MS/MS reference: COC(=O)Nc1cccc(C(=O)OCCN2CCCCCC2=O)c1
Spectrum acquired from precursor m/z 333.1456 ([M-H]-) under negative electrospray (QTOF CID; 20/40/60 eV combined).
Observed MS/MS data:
M/Z        I
=====================
156.103    100
333.147    97
162.020    94
301.119    58
118.030    39
112.077    24
160.040    11
154.088    5
117.023    4
150.055    3
86.025     3
135.032    2
89.026     2
